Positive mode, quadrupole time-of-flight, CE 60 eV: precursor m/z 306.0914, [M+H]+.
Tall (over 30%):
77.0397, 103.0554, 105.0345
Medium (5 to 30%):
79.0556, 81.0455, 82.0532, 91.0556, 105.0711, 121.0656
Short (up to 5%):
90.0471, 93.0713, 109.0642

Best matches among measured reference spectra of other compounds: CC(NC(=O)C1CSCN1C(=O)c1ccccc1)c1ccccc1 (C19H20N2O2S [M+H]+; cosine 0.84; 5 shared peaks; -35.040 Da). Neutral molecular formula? C14H15N3O3S. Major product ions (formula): 105.0711 C8H9+; 105.0345 C7H5O+; 103.0554 C8H7+; 79.0556 C6H7+; 77.0397 C6H5+. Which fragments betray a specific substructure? 91.0556 = benzyl/tropylium, 77.0397 = phenyl. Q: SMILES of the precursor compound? c12c(cccc1S(=O)(=O)Nc1cnc(C)cn1)CCCO2.
